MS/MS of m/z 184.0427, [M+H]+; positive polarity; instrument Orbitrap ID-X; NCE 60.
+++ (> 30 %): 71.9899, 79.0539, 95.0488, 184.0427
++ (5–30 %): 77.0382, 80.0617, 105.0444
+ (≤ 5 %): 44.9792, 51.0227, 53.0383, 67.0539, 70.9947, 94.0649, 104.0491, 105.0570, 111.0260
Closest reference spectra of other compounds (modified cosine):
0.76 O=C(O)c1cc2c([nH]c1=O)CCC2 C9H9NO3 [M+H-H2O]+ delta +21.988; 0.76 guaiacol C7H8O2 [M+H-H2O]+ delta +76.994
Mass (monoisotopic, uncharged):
183.0354
Neutral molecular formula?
C8H9NO2S
Write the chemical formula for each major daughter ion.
53.0383 C4H5+
Determine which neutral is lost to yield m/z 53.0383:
C4H5NO2S
2D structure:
O=C(O)c1nc2c(s1)CCCC2
